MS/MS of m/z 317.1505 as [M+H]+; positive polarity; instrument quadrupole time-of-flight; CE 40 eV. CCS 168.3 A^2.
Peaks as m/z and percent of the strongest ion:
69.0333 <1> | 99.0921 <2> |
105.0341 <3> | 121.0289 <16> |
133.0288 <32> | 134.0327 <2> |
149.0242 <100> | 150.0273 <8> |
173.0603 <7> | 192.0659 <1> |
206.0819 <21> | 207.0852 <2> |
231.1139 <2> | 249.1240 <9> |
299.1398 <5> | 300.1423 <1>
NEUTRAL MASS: 316.1423
FRAGMENTS: 206.0819 C11H12NO3+; 149.0242 C8H5O3+; 133.0288 C8H5O2+
FORMULA: C17H20N2O4
RDBE: 9
GROUPS: carboxylic acid, amide, benzene ring
SMILES: O=C(c1cccc(C(=O)O)c1)N1CCCN(C(=O)C2CC2)CC1
